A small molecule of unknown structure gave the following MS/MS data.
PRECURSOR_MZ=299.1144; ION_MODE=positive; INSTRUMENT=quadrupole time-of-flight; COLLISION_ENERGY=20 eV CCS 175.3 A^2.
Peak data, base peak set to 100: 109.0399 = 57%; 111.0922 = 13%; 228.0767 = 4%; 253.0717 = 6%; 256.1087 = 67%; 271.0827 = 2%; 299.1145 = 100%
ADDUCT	[M+H-NH3]+
FORMULA	C15H17N5O3
SMILES	C(C)n1nc(C)cc1C(=O)Nc1cccc(C(=O)NC(N)=O)c1
